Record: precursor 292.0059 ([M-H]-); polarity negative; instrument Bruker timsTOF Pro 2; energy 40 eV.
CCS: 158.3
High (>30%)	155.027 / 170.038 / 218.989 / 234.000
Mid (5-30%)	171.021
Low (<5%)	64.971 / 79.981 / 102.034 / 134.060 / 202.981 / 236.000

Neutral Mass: 293.0125
Precursor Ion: C10H11ClNO5S-
Fragments: 234.000 C8H9ClNO3S-; 218.989 C8H8ClO3S-; 155.027 C8H8ClO-
Formula: C10H12ClNO5S
Rdbe: 5
Groups: carboxylic acid, methoxy, sulfonamide, benzene ring, aryl chloride
Name: 2-[3-chloro-5-(methoxymethyl)benzenesulfonamido]acetic acid
Smiles: COCc1cc(Cl)cc(S(=O)(=O)NCC(=O)O)c1
